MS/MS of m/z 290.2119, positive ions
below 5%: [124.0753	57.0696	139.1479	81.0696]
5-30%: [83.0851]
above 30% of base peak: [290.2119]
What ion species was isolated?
[M+H]+
Possible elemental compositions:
C18H27NO2 (+1.5 ppm), C15H28FNO3 (-2.4 ppm), C13H28ClN5 (+4.5 ppm); 4 CHNOPSFCl formulas within 5 ppm
Which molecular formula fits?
C18H27NO2
Top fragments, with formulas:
124.0753 C7H10NO+, 83.0851 C6H11+
Enter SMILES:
COc1ccc(NC(=O)C2CC(C)CCC2C(C)C)cc1
MS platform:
Orbitrap ID-X
Which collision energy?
NCE 20
